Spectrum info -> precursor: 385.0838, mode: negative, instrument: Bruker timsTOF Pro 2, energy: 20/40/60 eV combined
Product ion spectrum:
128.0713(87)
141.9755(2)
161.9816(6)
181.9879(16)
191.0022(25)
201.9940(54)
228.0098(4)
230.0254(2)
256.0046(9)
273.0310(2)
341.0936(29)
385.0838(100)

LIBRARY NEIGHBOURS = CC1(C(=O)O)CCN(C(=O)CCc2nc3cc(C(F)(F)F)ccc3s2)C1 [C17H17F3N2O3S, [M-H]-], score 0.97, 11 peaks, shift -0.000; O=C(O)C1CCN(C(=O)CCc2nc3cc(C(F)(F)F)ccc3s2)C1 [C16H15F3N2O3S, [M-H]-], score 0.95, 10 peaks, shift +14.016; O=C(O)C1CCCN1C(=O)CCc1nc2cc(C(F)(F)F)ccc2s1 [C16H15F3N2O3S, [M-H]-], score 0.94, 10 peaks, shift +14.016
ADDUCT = [M-H]-
NEUTRAL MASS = 386.0912
CANDIDATE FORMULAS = C17H17F3N2O3S (-0.3 ppm), C13H20ClF5O5 (-2.2 ppm), C18H24ClO3PS (+10.0 ppm); 185 CHNOPSFCl formulas within 10 ppm
FORMULA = C17H17F3N2O3S
FRAGMENTS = 341.0936 C16H16F3N2OS-; 256.0046 C11H5F3NOS-; 201.9940 C8H3F3NS-; 181.9879 C8H2F2NS-; 128.0713 C6H10NO2-
SMILES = O=C(O)C1CCCN(C(=O)CCc2nc3cc(C(F)(F)F)ccc3s2)C1
